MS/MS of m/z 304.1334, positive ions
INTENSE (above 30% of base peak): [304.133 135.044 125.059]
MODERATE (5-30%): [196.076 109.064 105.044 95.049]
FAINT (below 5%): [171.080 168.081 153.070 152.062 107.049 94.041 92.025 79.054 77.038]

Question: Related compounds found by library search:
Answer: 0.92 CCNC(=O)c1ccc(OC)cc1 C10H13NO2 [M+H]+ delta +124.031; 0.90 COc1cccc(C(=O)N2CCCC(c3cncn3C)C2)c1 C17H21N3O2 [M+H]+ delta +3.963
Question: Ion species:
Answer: [M+H]+
Question: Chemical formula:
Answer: C20H17NO2
Question: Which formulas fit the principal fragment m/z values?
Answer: 135.044 C8H7O2+, 109.064 C7H9O+, 95.049 C6H7O+
Question: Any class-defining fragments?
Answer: 135.044 = methylenedioxybenzyl or methoxybenzoyl, 77.038 = phenyl
Question: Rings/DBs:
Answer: 13
Question: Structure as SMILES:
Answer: COc1cccc(C(=O)Nc2cccc(-c3ccccc3)c2)c1
Question: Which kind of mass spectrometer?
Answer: Orbitrap ID-X
Question: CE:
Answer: stepped or merged NCE 20/45/60
